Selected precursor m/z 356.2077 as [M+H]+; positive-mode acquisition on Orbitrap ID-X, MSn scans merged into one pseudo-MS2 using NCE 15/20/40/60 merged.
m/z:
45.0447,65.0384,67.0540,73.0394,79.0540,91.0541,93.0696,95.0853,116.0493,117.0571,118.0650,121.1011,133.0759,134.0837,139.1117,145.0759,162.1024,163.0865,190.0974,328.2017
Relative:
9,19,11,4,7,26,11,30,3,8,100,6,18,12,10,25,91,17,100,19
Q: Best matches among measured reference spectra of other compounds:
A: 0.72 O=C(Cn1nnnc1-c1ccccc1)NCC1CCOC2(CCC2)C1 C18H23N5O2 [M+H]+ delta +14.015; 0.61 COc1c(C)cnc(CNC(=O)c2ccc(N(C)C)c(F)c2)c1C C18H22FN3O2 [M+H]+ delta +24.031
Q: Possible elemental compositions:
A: C19H25N5O2 (-1.1 ppm), C16H31F2NO3S (+3.2 ppm), C16H26FN5O3 (-4.3 ppm), C12H30FN7S2 (+4.5 ppm); 16 CHNOPSFCl formulas within 5 ppm
Q: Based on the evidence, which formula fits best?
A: C19H25N5O2
Q: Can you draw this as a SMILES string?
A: Cc1ccc(-c2nnn(CC(=O)NC3CCCC34CCOCC4)n2)cc1
